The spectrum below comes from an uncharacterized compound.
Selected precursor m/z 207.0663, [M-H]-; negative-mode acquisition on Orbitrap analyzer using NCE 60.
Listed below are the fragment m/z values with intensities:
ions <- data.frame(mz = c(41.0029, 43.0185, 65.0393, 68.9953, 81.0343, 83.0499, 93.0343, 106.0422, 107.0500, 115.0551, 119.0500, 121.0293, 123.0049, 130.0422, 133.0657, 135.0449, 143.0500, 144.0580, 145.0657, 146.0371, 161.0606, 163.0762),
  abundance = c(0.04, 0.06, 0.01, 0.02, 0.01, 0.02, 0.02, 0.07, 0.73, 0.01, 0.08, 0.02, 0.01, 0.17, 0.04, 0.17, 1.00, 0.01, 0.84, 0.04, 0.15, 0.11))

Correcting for [M-H]-, the parent compound comes out at 207.0663 + 1.0073 = 208.0736 Da.
Against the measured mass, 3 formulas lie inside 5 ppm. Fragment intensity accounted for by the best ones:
C11H12O4 +0.1 ppm, 99%
C9H14F2OS +1.1 ppm, 26%
C6H13ClN4O2 +4.2 ppm, 4%
Only C11H12O4 explains m/z 143.0500, assigning it to C10H7O-; C9H14F2OS does not.
We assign C11H12O4, which fits the MS/MS peaks best (+0.1 ppm; RDBE = 6).
Interpreting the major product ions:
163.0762 C10H11O2-, loss of carbon dioxide (CO2)
161.0606 C10H9O2-, loss of formic acid (or H2O + CO) (CH2O2)
145.0657 C10H9O-, loss of CH2O3
143.0500 C10H7O-, loss of CH4O3
135.0449 C8H7O2-, loss of C3H4O2
130.0422 C9H6O-, loss of C2H5O3
119.0500 C8H7O-, loss of C3H4O3
107.0500 C7H7O-, loss of C4H4O3
106.0422 C7H6O-, loss of C4H5O3
Substructure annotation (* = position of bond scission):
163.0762 *c1ccc2c(c1O)CCCC2O
161.0606 *c1ccc2c(c1O)CCCC2O
Our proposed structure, O=C(O)c1ccc2c(c1O)CCCC2O, matches the formula C11H12O4.
